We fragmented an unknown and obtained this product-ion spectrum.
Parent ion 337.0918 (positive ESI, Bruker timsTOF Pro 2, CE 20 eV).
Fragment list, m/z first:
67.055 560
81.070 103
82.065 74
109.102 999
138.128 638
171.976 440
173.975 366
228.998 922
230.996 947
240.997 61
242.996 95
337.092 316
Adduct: [M+H]+
Formula: C16H21BrN2O
Smiles: CC(NCC(=O)Nc1cccc(Br)c1)C1CC1C1CC1
